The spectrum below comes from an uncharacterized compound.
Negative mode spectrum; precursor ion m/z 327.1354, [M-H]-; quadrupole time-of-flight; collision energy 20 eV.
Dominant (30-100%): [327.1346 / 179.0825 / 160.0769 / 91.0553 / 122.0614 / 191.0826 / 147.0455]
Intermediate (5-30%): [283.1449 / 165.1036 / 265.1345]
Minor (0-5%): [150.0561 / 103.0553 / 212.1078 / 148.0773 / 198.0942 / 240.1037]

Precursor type [M-H]-; M(neutral) = 327.1354 + 1.0073 = 328.1427 Da.
Q: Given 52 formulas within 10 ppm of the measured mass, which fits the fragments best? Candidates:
C18H20N2O4 +1.1 ppm, 99%
C12H21N6O3P +4.3 ppm, 99%
C11H17FN8O3 +5.8 ppm, 98%
Parsimony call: C18H20N2O4 (+1.1 ppm, RDBE 10) beats C12H21N6O3P, which covers the fragments equally but needs more heteroatom kinds.
Main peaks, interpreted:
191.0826 C10H11N2O2-, loss of C8H8O2
179.0825 C9H11N2O2-, loss of C9H8O2
160.0769 C10H10NO-, loss of C8H9NO3
122.0614 C7H8NO-, loss of C11H11NO3
91.0553 C7H7-, loss of C11H12N2O4
Parts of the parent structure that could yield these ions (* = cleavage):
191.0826 *C(*)N(C)C(=O)c1oc(C2CC2)nc1C
179.0825 *N(C)C(=O)c1oc(C2CC2)nc1C
122.0614 *c1oc(C2CC2)nc1C
91.0553 *Cc1ccccc1
What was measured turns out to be Cc1nc(C2CC2)oc1C(=O)N(C)C(Cc1ccccc1)C(=O)O, i.e. C18H20N2O4.
